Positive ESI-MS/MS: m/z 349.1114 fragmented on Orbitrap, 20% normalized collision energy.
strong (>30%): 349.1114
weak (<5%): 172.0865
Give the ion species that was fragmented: [M+H]+
Write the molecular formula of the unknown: C19H16N4OS
Molecular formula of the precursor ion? C19H17N4OS+
What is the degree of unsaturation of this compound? 14
Proposed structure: Cn1cc(-c2ccc(CNC(=O)c3cc4ccccc4s3)cn2)cn1
